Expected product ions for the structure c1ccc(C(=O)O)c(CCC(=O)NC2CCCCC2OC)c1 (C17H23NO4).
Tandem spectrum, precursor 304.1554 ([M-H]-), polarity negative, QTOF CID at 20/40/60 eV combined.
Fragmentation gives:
strong (>30%): 260.1661 [C16H22NO2-] 304.1562 [C17H22NO4-]
medium (5-30%): 131.0498 [C9H7O-] 148.0768 [C9H10NO-] 228.1400 [C15H18NO-]
weak (<5%): 103.0553 [C8H7-]
CCS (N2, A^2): 174.1
